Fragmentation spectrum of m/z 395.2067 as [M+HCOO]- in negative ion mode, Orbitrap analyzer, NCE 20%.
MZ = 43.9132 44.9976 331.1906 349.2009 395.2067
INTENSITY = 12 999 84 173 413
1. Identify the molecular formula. C20H30O5
2. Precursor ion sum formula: C21H31O7-
3. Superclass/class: Diterpenoids
4. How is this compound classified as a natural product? Terpenoids; Diterpenoids
5. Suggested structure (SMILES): C=C1C(=O)C23C(O)CC4C(C)(C)CCC(O)C4(CO)C2CCC1C3O
6. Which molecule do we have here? kamebakaurin
7. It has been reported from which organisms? Isodon umbrosus, Isodon excisus, Isodon rubescens, Isodon henryi and others
